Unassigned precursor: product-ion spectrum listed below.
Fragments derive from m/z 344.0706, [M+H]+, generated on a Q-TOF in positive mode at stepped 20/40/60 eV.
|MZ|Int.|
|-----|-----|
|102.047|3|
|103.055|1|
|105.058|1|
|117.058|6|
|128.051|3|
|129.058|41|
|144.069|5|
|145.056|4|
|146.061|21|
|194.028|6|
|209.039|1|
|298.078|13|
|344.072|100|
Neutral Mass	343.0627
Neutral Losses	NO2 (a nitro radical) to 298.078
Formula	C16H13N3O4S
Groups	nitro; sulfonamide; benzene ring; pyridine
Smiles	O=[N+]([O-])c1ccc(CNS(=O)(=O)c2cccc3cnccc23)cc1
